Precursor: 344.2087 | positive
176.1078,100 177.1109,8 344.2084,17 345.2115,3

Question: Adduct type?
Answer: [M+H]+
Question: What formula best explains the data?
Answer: C18H25N5O2
Question: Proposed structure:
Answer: c1ccc(N2CCOCC2)c(CNCC2CCC(c3ncn[nH]3)O2)c1
Question: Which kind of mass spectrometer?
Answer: Bruker timsTOF Pro 2
Question: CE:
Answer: 20 eV
Question: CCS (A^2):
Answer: 177.3
